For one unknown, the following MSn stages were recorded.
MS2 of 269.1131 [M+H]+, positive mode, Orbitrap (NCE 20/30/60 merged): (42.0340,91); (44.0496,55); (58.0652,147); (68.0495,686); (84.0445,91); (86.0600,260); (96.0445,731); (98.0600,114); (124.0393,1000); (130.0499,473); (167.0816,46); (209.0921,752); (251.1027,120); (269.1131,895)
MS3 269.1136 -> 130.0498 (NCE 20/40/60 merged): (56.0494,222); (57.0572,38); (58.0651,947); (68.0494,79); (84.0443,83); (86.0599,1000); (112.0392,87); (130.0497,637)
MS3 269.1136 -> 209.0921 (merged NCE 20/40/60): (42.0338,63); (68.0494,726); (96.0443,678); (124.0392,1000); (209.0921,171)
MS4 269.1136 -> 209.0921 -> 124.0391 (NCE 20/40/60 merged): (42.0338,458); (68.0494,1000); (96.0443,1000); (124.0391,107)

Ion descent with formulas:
C12H17N2O5+ -(C7H9NO2)-> C5H8NO3+
C12H17N2O5+ -(C2H4O2)-> C10H13N2O3+ -(C4H7NO)-> C6H6NO2+
{"formula": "C12H16N2O5", "smiles": "Cc1nc(C)c(C(=O)N2CCOCC2CC(=O)O)o1"}
